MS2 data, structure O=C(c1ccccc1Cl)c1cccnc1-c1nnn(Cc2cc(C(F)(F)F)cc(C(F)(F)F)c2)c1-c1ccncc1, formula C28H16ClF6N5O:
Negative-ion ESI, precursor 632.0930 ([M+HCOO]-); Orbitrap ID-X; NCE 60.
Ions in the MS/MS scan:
#m/z, intensity (%), ion
228.0215, 100, 
213.0138, 80, 
44.9978, 15, 
68.9953, 15, CF3-
193.0076, 10, 
307.0738, 8, 
173.0015, 6, 
166.0658, 6, C12H8N-
378.0629, 6, 
192.0449, 5, 
444.0714, 4, 
238.0088, 4, 
257.0032, 4, 
253.0153, 4, 
348.0742, 3, 
377.0758, 3, 
